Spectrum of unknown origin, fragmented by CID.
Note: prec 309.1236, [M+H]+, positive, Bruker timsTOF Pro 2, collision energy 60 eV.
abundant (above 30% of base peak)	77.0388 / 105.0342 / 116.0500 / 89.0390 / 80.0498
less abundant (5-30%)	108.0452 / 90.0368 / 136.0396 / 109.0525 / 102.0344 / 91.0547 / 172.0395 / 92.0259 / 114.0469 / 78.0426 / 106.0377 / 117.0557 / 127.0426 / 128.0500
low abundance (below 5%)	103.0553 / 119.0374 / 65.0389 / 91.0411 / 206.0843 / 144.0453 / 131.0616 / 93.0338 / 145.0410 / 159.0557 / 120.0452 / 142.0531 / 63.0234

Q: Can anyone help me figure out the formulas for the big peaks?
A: 136.0396 C7H6NO2+; 116.0500 C8H6N+; 109.0525 C6H7NO+; 108.0452 C6H6NO+; 105.0342 C7H5O+; 89.0390 C7H5+; 80.0498 C5H6N+; 77.0388 C6H5+
Q: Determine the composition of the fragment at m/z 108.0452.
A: C6H6NO+
Q: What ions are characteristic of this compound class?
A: 77.0388 = phenyl
Q: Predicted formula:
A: C18H16N2O3
Q: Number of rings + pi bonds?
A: 12
Q: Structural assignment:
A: CCOc1ccccc1NC(=O)c1cc(-c2ccccc2)on1
